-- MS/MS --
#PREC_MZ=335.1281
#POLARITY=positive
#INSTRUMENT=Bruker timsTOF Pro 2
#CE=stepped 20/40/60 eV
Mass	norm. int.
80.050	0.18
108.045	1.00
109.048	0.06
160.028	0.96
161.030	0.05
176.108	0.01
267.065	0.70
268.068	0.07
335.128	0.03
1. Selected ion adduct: [M+H]+
2. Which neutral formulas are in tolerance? C16H19ClN4O2 (+3.5 ppm), C11H17ClF2N8 (-7.3 ppm), C14H23O7P (+8.0 ppm), C9H24ClFN6S2 (+9.5 ppm); 75 CHNOPSFCl formulas within 10 ppm
3. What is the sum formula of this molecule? C16H19ClN4O2
4. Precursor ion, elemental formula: C16H20ClN4O2+
5. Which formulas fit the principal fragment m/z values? 267.065 C11H12ClN4O2+; 160.028 C5H7ClN3O+; 108.045 C6H6NO+
6. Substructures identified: pyridine; aryl chloride
7. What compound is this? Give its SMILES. c1(=O)c(Cl)c(NCc2ccc(OC3CCCC3)nc2)cnn1C
